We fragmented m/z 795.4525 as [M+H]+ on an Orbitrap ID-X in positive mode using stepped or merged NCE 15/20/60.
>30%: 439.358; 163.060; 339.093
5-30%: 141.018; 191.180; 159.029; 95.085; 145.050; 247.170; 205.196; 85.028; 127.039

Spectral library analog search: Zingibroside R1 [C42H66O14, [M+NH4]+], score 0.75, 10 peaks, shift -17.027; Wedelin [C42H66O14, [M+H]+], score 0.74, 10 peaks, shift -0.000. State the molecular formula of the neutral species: C42H66O14. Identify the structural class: Prenol lipids / Terpene glycosides. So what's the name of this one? Calenduloside G. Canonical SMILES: CC1(C)CCC2(C(=O)O)CCC3(C)C(=CCC4C5(C)CCC(OC6OC(C(=O)O)C(O)C(OC7OC(CO)C(O)C(O)C7O)C6O)C(C)(C)C5CCC43C)C2C1. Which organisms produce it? Aralia elata, Aralia armata.
